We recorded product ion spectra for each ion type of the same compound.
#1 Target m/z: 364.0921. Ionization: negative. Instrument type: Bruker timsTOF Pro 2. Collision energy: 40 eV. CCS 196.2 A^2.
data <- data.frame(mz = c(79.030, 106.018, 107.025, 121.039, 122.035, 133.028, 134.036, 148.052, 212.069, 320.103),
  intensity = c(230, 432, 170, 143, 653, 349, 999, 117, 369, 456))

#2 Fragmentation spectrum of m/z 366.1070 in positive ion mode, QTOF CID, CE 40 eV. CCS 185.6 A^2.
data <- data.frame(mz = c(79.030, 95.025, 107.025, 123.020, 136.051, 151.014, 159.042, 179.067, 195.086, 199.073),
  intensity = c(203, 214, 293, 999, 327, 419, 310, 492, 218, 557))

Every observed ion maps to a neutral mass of 365.0994 from 364.0921 as [M-H]-; 365.0997 from 366.1070 as [M+H]+.
Give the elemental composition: C17H14F3N3O3
Main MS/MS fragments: from the [M+H]+ precursor, 199.073 C11H10F3+; 179.067 C11H9F2+; 159.042 C8H6F3+; 151.014 C6H3N2O3+; 136.051 C6H6N3O+
What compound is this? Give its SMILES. C(F)(F)(F)c1cccc(C2CCN(C(=O)c3cnc(C(=O)O)cn3)C2)c1
